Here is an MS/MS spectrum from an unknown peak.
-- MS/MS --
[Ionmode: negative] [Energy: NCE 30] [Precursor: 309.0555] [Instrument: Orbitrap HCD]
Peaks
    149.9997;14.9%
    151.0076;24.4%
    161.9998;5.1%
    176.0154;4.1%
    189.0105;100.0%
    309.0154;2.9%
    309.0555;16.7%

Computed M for [M-H]-: 309.0555 + 1.0073 = 310.0628
42 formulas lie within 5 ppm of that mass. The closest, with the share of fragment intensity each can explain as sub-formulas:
C11H8F2N6O3 +0.6 ppm, 100%
C8H13Cl2FN8 +1.1 ppm, 100%
C14H10N6OS -2.9 ppm, 100%
Spectrum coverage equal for C14H10N6OS and C11H8F2N6O3. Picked C14H10N6OS, -2.9 ppm, RDBE 13.
Sub-formulas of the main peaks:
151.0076 C5H3N4S-, loss of C9H6N2O
149.9997 C5H2N4S-, loss of C9H7N2O
Pieces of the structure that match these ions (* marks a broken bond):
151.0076 *Sc1ncnc2nc[nH]c12
149.9997 *Sc1ncnc2nc[nH]c12
What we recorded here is 6-{[(5-phenyl-1,3,4-oxadiazol-2-yl)methyl]sulfanyl}-9H-purine, with formula C14H10N6OS and SMILES c1cccc(-c2nnc(CSc3ncnc4nc[nH]c34)o2)c1.
